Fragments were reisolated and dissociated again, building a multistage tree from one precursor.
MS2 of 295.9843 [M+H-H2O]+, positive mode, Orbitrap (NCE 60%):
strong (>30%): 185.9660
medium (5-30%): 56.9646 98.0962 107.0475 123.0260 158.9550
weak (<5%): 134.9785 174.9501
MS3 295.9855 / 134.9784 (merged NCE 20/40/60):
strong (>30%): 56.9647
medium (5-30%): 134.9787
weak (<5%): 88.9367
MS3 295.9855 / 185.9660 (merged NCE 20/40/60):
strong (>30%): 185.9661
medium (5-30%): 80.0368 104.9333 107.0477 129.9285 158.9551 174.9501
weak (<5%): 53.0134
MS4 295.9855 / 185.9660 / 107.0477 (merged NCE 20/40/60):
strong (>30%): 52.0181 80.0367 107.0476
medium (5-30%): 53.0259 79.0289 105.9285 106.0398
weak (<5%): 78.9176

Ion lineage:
C11H11BrN3S+, minus C6H6S gives C5H5BrN3+, minus Br gives C5H5N3+
Which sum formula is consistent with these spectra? C11H12BrN3OS. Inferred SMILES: OC(CCNc1ncc(Br)cn1)c1ccsc1.
